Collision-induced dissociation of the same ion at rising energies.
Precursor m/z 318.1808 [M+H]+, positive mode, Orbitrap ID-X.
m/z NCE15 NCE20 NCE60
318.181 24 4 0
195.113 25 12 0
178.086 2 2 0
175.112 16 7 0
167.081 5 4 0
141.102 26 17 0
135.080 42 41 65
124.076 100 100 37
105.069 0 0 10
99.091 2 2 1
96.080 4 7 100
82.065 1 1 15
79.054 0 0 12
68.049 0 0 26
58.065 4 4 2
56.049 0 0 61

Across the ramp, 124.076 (C7H10NO+) is the base peak at the low end and 96.080 (C6H10N+) at the high end.
Fragments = 195.113 C10H15N2O2+, 141.102 C7H13N2O+, 135.080 C9H11O+, 124.076 C7H10NO+, 96.080 C6H10N+, 82.065 C5H8N+, 79.054 C6H7+, 68.049 C4H6N+
Formula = C17H23N3O3
Smiles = COc1cc(C)cc(CNC(=O)NC2CC(=O)N(C3CC3)C2)c1
